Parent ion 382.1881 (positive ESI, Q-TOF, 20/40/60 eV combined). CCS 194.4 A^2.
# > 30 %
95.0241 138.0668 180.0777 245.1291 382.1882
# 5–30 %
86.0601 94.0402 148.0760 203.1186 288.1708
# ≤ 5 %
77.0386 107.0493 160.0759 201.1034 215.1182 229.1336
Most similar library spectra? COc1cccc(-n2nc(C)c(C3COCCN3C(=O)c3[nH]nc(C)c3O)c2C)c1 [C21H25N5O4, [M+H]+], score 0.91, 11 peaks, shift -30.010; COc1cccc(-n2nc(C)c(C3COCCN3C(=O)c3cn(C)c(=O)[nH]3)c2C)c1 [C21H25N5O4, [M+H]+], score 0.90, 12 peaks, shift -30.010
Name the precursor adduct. [M+H]+
Anyone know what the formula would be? C20H23N5O3
Annotated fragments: 180.0777 C8H10N3O2+; 138.0668 C6H8N3O+; 95.0241 C4H3N2O+
Structure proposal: COc1cccc(-n2nc(C)c(C3COCCN3C(=O)c3cc[nH]n3)c2C)c1
Identify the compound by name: 3-[1-(3-methoxyphenyl)-3,5-dimethyl-1H-pyrazol-4-yl]-4-(1H-pyrazole-3-carbonyl)morpholine
